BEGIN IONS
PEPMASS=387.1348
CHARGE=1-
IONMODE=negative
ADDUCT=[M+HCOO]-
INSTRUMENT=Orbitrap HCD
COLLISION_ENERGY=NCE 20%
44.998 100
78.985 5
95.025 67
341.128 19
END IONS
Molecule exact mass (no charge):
342.1362
Which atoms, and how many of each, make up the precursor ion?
C15H23N4O6S-
Peak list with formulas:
341.128 C14H21N4O4S-, 95.025 C4H3N2O-, 78.985 CH3O2S-
Formula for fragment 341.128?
C14H21N4O4S-
Determine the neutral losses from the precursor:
CH2O2 (formic acid from the adduct) to 341.128
Molecular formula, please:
C14H22N4O4S
Anyone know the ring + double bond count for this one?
6
Functional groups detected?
amide, sulfonamide, pyrimidine
Structure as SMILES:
CN(CC(=O)NC1CCC(Oc2ncccn2)CC1)S(C)(=O)=O
